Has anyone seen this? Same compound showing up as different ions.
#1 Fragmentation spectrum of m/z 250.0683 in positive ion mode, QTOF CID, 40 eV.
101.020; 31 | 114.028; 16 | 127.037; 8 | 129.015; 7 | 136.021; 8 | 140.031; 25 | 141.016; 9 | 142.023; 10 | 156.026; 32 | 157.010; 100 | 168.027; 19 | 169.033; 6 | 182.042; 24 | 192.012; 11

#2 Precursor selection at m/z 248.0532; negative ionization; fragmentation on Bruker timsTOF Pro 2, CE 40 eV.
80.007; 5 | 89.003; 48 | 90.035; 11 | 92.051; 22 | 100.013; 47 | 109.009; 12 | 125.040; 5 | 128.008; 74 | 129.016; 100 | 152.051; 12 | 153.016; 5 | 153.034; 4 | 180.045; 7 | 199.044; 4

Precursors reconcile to 249.0610 from 250.0683 as [M+H]+, 249.0605 from 248.0532 as [M-H]-.
Formula: C13H9F2NO2
Fragments: from the [M-H]- precursor, 129.016 C6H3F2O-; 128.008 C6H2F2O-; 100.013 C5H2F2-; 92.051 C6H6N-; 89.003 C6HO-
Smiles: C#CCN(CC#C)C(=O)c1c(O)cc(F)cc1F
